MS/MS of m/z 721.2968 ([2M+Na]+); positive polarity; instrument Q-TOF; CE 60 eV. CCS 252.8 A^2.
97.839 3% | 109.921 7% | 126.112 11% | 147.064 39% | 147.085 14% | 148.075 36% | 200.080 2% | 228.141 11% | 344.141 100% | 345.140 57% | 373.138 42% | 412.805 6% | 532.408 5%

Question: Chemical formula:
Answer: C19H19N5O2
Question: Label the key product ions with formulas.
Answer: 148.075 C9H10NO+
Question: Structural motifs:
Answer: amide, benzene ring
Question: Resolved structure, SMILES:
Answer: O=C(Cc1ccc(-n2cnnn2)cc1)N(c1ccccc1)C1CCOC1
